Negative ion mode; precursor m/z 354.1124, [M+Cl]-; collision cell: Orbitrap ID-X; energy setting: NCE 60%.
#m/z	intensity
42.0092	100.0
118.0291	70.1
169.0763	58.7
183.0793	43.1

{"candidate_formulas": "C12H24F3NO3S (+0.3 ppm), C18H17N5O (-1.0 ppm), C8H23F2N7S2 (+1.7 ppm), C8H23FN5O5P (+2.9 ppm), C15H23F2NO2S (+3.9 ppm); 17 CHNOPSFCl formulas within 5 ppm", "formula": "C18H17N5O", "smiles": "COc1ccc(-n2nnnc2-c2c[nH]c3c(C)c(C)ccc23)cc1"}
